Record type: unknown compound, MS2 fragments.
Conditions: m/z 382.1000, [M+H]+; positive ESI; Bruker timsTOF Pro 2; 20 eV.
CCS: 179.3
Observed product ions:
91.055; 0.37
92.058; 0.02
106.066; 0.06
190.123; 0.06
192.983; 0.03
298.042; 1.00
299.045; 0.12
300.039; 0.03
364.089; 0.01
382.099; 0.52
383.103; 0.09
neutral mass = 381.0914
precursor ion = C17H21ClN3O3S+
fragments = 298.042 C12H13ClN3O2S+; 190.123 C12H16NO+; 106.066 C7H8N+; 91.055 C7H7+
diagnostic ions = 91.055 = benzyl/tropylium
formula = C17H20ClN3O3S
rdbe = 9
groups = alcohol; sulfonamide; benzene ring; pyridine; aryl chloride
smiles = Nc1ncc(Cl)cc1S(=O)(=O)N(Cc1ccccc1)C(CO)C1CC1
